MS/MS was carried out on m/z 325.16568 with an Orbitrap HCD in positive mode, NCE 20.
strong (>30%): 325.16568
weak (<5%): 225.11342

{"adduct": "[M+H]+", "candidate_formulas": "C18H20N4O2 (-0.7 ppm), C13H20F4N4O (+3.3 ppm), C15H26F2O3S (+4.1 ppm); 18 CHNOPSFCl formulas within 5 ppm", "formula": "C18H20N4O2", "smiles": "c1cc2nc(-c3ccccc3)cc(N(C)CC3COCCO3)n2n1"}
